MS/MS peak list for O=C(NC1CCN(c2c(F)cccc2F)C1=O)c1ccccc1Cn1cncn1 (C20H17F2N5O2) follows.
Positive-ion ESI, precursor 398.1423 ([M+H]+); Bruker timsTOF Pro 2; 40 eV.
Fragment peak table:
133.0656 = 3, 142.0469 = 35 [C7H6F2N+], 159.0563 = 7, 160.0764 = 100, 186.0670 = 34, 196.0580 = 5 [C10H8F2NO+], 329.1112 = 27 [C18H15F2N2O2+]
CCS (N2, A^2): 185.8
